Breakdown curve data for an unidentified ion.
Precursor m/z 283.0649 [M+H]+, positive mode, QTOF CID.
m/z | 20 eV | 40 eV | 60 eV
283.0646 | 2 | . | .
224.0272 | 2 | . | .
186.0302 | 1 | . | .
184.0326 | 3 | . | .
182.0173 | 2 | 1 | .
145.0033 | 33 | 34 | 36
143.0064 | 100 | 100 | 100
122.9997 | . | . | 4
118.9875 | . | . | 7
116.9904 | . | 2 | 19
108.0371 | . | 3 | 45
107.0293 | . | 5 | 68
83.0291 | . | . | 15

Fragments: 143.0064 C7H5ClF+; 108.0371 C7H5F+; 107.0293 C7H4F+
Formula: C13H12ClFN2O2
Smiles: n1oc(C)cc1C(=O)N(C)Cc1c(F)cccc1Cl
